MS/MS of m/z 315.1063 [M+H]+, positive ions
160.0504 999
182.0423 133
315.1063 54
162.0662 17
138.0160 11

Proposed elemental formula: C13H13F3N4O2
Annotate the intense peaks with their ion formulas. 182.0423 C6H7F3NO2+, 160.0504 C8H6N3O+
Assign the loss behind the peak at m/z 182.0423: C7H7N3
Please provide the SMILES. O1CCN(C(=O)c2cnn3ccc(N)cc23)CC1C(F)(F)F
MS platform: Orbitrap ID-X
Which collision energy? NCE 30
